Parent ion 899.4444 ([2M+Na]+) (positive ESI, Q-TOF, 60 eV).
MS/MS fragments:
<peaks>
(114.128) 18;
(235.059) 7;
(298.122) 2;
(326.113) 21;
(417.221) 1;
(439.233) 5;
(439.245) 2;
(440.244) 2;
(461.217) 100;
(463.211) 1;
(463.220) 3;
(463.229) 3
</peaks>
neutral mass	438.2267
formula	C24H30N4O4
smiles	CC1CCCC(C)N1C(=O)Cn1nc2c(cc1=O)CN(C(=O)OCc1ccccc1)CC2
